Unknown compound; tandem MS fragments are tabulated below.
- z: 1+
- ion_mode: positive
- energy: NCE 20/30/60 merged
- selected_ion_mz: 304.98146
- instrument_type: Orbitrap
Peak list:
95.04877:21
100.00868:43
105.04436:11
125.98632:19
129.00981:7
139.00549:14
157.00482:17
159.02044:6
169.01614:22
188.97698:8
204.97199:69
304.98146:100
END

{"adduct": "[M+H]+", "neutral_mass": "303.9743", "precursor_ion": "C10H10ClN2O3S2+", "fragments": "204.97199 C7H6ClO3S+, 125.98632 C6H3ClO+, 100.00868 C3H4N2S+", "formula": "C10H9ClN2O3S2", "rdbe": "7", "groups": "methoxy, aniline nitrogen, sulfonamide, benzene ring, thiazole, aryl chloride", "smiles": "n1ccsc1NS(=O)(=O)c1ccc(Cl)c(OC)c1", "name": "4-chloro-3-methoxy-N-(1,3-thiazol-2-yl)benzenesulfonamide"}
